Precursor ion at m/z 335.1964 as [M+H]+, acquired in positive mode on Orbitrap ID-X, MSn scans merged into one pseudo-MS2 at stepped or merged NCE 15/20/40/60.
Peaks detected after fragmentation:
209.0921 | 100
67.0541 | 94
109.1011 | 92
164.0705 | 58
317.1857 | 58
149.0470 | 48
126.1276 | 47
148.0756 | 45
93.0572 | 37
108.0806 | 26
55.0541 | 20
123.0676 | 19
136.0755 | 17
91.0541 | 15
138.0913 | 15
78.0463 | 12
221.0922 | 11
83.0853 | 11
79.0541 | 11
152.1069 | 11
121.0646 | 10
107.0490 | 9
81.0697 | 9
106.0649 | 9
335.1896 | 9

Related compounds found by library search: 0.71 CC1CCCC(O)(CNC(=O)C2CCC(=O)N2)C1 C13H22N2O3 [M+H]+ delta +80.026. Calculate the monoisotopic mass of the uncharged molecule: 334.1893. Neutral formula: C18H26N2O4. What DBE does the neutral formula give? 7. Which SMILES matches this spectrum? COc1ccc(C)cc1NC(=O)C(=O)NCC(O)C1CCCCC1.
